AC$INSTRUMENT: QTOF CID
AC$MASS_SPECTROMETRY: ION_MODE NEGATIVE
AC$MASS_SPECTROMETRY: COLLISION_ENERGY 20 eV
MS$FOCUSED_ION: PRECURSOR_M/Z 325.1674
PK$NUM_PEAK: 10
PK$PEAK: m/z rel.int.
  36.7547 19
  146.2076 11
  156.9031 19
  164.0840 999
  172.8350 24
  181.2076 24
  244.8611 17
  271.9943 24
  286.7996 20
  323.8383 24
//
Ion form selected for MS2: [M-H]-. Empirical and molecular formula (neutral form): C18H22N4O2. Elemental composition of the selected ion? C18H21N4O2-. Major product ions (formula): 164.0840 C8H10N3O-. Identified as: N,N-dimethyl-4-{[(2-phenylpropan-2-yl)carbamoyl]amino}pyridine-2-carboxamide. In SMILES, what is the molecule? c1(NC(=O)NC(C)(C)c2ccccc2)ccnc(C(=O)N(C)C)c1.
